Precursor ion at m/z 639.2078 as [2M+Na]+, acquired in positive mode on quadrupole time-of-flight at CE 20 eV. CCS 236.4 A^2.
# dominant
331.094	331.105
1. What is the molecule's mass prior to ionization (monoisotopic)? 308.1085
2. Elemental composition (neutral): C14H14F2N4O2
